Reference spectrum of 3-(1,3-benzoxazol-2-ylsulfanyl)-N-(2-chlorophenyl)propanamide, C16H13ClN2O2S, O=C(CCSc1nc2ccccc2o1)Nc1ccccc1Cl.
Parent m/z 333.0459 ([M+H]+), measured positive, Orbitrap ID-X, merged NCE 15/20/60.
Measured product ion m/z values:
mz_values: [182.0367,152.0164,55.0178,128.0261,206.0270,126.0105,154.0054,333.0458]
intensity_values: [1000,376,329,242,229,226,139,119]
assignment: ["C9H9ClNO+","C7H6NOS+","C3H3O+","C6H7ClN+","C10H8NO2S+","C6H5ClN+","C7H5ClNO+","C16H14ClN2O2S+"]
